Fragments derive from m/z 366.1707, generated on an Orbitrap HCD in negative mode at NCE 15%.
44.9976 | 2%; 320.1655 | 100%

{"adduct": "[M+HCOO]-", "candidate_formulas": "C21H23NO2 (-1.2 ppm), C16H24ClN5 (+1.5 ppm), C12H25FN5O2P (-1.5 ppm), C15H29Cl2N3 (-4.2 ppm), C18H24FNO3 (-4.7 ppm); 14 CHNOPSFCl formulas within 5 ppm", "formula": "C21H23NO2", "neutral_losses": "CH2O2 (formic acid from the adduct) to 320.1655", "smiles": "O=C(CCC1CCCC1)Nc1ccc(C(=O)c2ccccc2)cc1"}
